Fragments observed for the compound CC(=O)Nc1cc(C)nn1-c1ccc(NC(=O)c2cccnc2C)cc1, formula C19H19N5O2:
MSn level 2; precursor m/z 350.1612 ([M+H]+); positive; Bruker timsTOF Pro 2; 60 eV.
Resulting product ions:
STRONG [> 30 %] | 92.049 120.045
MEDIUM [5–30 %] | 94.065 131.059 148.089 93.057 147.077 148.083 155.061
WEAK [≤ 5 %] | 120.041 77.041 118.064 149.091 189.117 94.062 119.059 144.056 157.067
